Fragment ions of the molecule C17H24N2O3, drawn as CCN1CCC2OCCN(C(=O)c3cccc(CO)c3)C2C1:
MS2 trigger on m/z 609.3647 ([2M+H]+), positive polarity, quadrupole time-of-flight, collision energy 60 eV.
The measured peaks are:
**Intense** 135.044, 305.187
**Moderate** 110.097, 178.088
CCS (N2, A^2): 246.5
